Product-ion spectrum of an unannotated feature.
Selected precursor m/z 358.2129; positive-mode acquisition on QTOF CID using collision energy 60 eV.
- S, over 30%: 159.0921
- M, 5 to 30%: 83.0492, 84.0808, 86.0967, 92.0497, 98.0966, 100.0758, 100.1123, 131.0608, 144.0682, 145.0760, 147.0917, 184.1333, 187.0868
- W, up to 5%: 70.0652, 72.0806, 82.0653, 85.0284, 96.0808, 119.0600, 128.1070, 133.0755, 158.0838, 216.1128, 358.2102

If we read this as [M+H]+, the neutral should be 358.2129 - 1.0073 = 357.2056 Da.
With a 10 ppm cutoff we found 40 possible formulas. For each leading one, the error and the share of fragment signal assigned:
C20H27N3O3 +1.1 ppm, 98%
C14H28N7O2P +4.0 ppm, 93%
C13H24FN9O2 +5.4 ppm, 95%
C16H23N9O +8.6 ppm, 94%
C15H25F2N7O -9.1 ppm, 91%
Fragment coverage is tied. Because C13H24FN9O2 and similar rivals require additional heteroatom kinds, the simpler C20H27N3O3 is chosen (+1.1 ppm; RDBE 9).
Assigned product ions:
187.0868 C11H11N2O+, loss of C9H17NO2
184.1333 C10H18NO2+, loss of C10H10N2O
159.0921 C10H11N2+, loss of C10H17NO3
145.0760 C9H9N2+, loss of C11H19NO3
131.0608 C8H7N2+, loss of C12H21NO3
98.0966 C6H12N+, loss of C14H16N2O3
84.0808 C5H10N+, loss of C15H18N2O3
Substructures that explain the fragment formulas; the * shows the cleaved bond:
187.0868 *C(=O)Cn1c(CC)nc2ccccc21
159.0921 *Cn1c(CC)nc2ccccc21
145.0760 *n1c(CC)nc2ccccc21
Candidate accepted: CCc1nc2ccccc2n1CC(=O)N1CC(C)(C)OC2(CCOC2)C1, C20H27N3O3.
